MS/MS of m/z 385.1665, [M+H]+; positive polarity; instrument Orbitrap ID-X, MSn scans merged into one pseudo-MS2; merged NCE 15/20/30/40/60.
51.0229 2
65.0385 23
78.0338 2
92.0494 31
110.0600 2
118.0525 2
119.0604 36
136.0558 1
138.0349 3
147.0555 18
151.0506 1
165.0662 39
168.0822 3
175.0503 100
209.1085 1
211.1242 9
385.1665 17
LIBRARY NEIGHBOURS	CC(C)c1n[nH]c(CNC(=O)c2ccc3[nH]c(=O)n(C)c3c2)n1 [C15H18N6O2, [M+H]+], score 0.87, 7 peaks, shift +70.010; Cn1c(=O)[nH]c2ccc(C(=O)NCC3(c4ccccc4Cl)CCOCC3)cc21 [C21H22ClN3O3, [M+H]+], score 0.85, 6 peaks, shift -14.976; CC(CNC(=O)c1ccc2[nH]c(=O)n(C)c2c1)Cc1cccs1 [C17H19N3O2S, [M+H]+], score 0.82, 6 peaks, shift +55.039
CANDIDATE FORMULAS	C16H25F4N2O2P (+0.6 ppm), C20H21FN4O3 (-1.4 ppm), C20H24ClF3N2 (+3.2 ppm), C17H30F2O3S2 (-3.2 ppm), C18H21ClN8 (+3.8 ppm); 49 CHNOPSFCl formulas within 5 ppm
FORMULA	C20H21FN4O3
GROUPS	amide; methoxy; aniline nitrogen; benzene ring; piperazine; imidazole; aryl fluoride
SMILES	COc1cc(F)ccc1N1CCN(C(=O)c2ccc3[nH]c(=O)n(C)c3c2)CC1
